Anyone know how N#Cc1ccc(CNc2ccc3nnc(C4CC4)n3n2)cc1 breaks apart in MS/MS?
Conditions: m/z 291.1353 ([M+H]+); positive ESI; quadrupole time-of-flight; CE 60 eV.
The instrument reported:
strong (>30%): 116.0498 [C8H6N+] 89.0386 [C7H5+]
medium (5-30%): 82.0399 147.0668 [C7H7N4+] 80.0366 79.0290 77.0384 [C6H5+] 102.0344 [C7H4N+] 160.0620 [C7H6N5+] 104.0492 [C7H6N+] 81.0443 78.0336
